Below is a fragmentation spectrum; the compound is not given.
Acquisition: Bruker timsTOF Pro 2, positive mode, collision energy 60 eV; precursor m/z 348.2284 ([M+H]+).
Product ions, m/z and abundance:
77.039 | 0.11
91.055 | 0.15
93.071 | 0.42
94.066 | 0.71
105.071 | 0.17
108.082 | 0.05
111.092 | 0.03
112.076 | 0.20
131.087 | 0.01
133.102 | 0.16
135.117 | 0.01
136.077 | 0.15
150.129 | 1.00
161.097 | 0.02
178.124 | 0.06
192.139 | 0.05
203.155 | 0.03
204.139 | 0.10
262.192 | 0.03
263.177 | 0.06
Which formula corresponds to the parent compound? C19H29N3O3
Annotated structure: O=C(C)NC12CC3CC(C1)CC(C(=O)NCCNC(=O)C1CC1)(C3)C2
